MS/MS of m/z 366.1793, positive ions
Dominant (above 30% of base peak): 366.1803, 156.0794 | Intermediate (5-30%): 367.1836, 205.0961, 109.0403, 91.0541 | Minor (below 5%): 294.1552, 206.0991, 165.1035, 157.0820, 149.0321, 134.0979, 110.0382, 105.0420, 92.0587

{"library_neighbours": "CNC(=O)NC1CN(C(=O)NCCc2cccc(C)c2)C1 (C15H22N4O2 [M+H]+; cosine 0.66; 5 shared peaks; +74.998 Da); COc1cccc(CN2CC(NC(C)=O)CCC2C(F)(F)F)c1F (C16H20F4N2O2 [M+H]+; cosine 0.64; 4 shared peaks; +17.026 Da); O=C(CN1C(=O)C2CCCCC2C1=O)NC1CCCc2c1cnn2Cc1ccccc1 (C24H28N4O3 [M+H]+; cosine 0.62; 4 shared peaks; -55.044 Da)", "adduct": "[M+Na]+", "formula": "C19H25N3O3", "fragments": "156.0794 C9H11NNa+, 134.0979 C9H12N+, 109.0403 C5H5N2O+, 105.0420 C4H6N2Na+, 91.0541 C7H7+", "smiles": "Cc1nn(C(C)(C)C)cc1C(=O)N(Cc1ccccc1)C(C)C(=O)O", "instrument": "Bruker timsTOF Pro 2", "collision_energy": "stepped 20/40/60 eV", "ccs": "197.5"}
